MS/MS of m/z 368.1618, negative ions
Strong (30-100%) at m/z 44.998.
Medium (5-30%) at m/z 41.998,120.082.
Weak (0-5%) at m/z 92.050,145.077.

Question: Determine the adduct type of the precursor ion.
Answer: [M+HCOO]-
Question: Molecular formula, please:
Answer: C19H21N3O2
Question: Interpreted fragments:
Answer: 120.082 C8H10N-, 41.998 CNO-
Question: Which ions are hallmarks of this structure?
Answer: 41.998 = cyanate
Question: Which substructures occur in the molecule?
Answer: lactam; urea; benzene ring
Question: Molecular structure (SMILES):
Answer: c1ccc(N2CCC(NC(=O)Nc3cc(C)cc(C)c3)C2=O)cc1
Question: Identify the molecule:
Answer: 1-(3,5-DIMETHYLPHENYL)-3-(2-OXO-1-PHENYLPYRROLIDIN-3-YL)UREA
Question: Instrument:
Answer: Orbitrap ID-X
Question: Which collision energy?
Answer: 60% (normalized)
